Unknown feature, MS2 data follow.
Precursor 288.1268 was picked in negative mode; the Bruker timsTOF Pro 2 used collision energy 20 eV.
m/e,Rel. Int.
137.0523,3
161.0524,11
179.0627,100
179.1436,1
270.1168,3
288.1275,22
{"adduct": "[M-H]-", "neutral_mass": "289.1339", "precursor_ion": "C14H15FN5O-", "fragments": "179.0627 C9H8FN2O-; 161.0524 C9H6FN2-", "formula": "C14H16FN5O", "rdbe": "9", "groups": "lactam; aniline nitrogen; benzene ring; aryl fluoride", "smiles": "CCc1nc(CN2CCC(=O)Nc3cc(F)ccc32)n[nH]1"}
